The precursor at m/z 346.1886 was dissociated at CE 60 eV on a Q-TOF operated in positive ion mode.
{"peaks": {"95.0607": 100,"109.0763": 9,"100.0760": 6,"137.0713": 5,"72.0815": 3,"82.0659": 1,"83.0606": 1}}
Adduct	[M+H]+
Diagnostic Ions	100.0760 = methylene-morpholinium
Formula	C17H23N5O3
Smiles	CC1CN(C(=O)CCc2ccnn2C)CC(c2nc(C3CC3)no2)O1
